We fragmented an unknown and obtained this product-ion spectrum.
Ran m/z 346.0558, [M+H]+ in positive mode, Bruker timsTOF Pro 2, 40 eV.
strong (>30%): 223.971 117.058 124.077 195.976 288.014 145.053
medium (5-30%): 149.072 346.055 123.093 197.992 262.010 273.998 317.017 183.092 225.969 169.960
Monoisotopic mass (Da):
345.0477
Base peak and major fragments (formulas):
288.014 C13H11BrN3+; 223.971 C9H7BrNO+; 197.992 C8H9BrN+; 195.976 C8H7BrN+; 149.072 C8H9N2O+; 145.053 C9H7NO+; 123.093 C7H11N2+; 117.058 C8H7N+
Assignment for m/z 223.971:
C9H7BrNO+
What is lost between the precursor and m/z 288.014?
C3H6O
Molecular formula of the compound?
C16H16BrN3O
Contained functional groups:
amide; pyridine; aryl bromide
Elucidated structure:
Cc1cc(NC(=O)c2cc(Br)cnc2C2CC2)cc(C)n1
